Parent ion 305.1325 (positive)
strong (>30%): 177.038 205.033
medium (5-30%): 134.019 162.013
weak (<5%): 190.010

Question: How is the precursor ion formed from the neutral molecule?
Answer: [M+H]+
Question: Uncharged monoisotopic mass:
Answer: 304.1245
Question: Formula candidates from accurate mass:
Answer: C11H23F3N2S2 (-0.8 ppm), C14H14F2N6 (+1.4 ppm), C16H20N2O2S (+2.2 ppm), C11H15F3N6O (-2.4 ppm); 42 CHNOPSFCl formulas within 10 ppm
Question: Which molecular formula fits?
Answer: C16H20N2O2S
Question: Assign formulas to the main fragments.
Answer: 205.033 C11H9O2S+; 177.038 C10H9OS+; 162.013 C9H6OS+; 134.019 C8H6S+
Question: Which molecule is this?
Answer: 5-methoxy-N,3-dimethyl-N-(pyrrolidin-3-yl)-1-benzothiophene-2-carboxamide
Question: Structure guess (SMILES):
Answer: c1(C)c(C(=O)N(C)C2CCNC2)sc2ccc(OC)cc12
Question: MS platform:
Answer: Bruker timsTOF Pro 2
Question: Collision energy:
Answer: 40 eV
Question: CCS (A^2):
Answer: 252.8
